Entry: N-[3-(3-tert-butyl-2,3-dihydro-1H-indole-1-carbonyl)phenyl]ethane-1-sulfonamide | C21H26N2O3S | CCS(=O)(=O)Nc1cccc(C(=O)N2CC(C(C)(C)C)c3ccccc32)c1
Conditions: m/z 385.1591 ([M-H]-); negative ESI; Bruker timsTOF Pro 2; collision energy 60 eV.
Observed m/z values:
235.088 : 1.00 (C15H11N2O-) / 234.080 : 0.88 (C15H10N2O-) / 116.050 : 0.83 (C8H6N-) / 327.080 : 0.69 (C17H15N2O3S-) / 233.072 : 0.66 (C15H9N2O-) / 291.150 : 0.42 (C19H19N2O-) / 183.036 : 0.21 (C8H9NO2S-) / 237.103 : 0.09 (C15H13N2O-) / 293.165 : 0.09 (C19H21N2O-) / 91.042 : 0.08 / 174.130 : 0.07 (C12H16N-) / 90.035 : 0.06 (C6H4N-)
